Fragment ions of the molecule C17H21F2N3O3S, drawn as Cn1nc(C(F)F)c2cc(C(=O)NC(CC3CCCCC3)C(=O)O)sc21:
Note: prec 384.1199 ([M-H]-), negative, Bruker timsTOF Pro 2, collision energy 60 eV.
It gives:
{"peaks": [[74.0045, 19], [76.0197, 12], [90.0353, 4], [94.0103, 100], [122.0968, 4], [122.9778, 2], [125.9815, 2], [149.0188, 12], [150.9984, 2], [167.0090, 66], [169.0242, 4], [186.0078, 3], [187.0150, 71], [189.0316, 4], [192.0247, 2]]}
